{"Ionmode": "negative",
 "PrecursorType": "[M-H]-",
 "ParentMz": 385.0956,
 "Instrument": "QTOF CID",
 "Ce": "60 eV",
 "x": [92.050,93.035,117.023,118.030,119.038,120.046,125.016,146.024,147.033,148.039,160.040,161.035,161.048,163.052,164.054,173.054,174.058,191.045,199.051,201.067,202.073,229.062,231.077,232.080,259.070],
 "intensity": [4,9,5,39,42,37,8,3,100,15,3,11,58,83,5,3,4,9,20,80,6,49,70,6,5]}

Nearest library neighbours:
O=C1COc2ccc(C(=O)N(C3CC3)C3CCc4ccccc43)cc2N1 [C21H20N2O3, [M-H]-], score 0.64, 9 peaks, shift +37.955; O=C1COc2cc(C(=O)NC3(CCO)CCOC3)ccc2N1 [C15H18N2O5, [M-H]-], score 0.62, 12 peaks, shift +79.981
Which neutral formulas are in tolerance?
C20H19ClN2O4 (-1.2 ppm), C19H16F2N4OS (+4.1 ppm), C14H19FN6O2S2 (+8.8 ppm); 168 CHNOPSFCl formulas within 10 ppm
Neutral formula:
C20H19ClN2O4
What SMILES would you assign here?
O=C1COc2cc(C(=O)NC3(Cc4ccc(Cl)cc4)CCOC3)ccc2N1
